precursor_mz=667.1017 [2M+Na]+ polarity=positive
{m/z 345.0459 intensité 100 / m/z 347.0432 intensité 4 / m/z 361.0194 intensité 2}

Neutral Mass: 322.0558
Formula: C13H14N4O2S2
Precursor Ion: C26H28N8NaO4S4+
Instrument: Bruker timsTOF Pro 2
Collision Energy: 20 eV
Ccs: 241.0
